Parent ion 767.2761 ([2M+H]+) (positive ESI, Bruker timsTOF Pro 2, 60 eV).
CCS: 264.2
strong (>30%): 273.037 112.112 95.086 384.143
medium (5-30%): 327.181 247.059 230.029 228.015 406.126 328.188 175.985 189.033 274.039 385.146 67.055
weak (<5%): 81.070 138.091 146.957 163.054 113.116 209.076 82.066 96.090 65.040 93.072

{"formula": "C17H25N3O3S2", "fragments": "230.029 C9H12NO2S2+; 112.112 C7H14N+; 95.086 C7H11+", "name": "3-(cyclopropylmethyl)-N-{[1-(thiophene-2-sulfonyl)pyrrolidin-3-yl]methyl}azetidine-1-carboxamide", "smiles": "O=C(NCC1CCN(S(=O)(=O)c2cccs2)C1)N1CC(CC2CC2)C1"}
